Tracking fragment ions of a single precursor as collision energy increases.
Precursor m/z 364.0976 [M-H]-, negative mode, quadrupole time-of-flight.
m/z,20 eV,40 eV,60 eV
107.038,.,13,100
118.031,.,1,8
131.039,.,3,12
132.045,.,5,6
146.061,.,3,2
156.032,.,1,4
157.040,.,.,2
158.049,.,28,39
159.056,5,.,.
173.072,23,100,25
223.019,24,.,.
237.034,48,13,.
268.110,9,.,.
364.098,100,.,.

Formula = C16H19N3O5S
Smiles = COc1ccccc1-n1cc(S(=O)(=O)N2CCCCC2C(=O)O)cn1
